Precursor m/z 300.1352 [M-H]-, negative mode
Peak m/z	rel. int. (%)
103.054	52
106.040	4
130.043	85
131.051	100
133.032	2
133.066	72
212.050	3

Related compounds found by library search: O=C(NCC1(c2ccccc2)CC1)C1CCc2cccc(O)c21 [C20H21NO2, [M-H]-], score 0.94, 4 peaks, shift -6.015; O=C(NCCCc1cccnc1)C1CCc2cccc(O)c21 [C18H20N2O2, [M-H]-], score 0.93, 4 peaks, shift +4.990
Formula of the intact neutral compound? C16H19N3O3
Deduce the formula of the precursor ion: C16H18N3O3-
Peak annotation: 133.066 C9H9O-; 131.051 C9H7O-; 130.043 C7H4N3-; 106.040 C5H4N3-; 103.054 C8H7-
Annotated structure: COc1nn(C)cc1CNC(=O)C1CCc2cccc(O)c21
MS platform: Bruker timsTOF Pro 2
Energy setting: 60 eV
CCS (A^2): 183.7
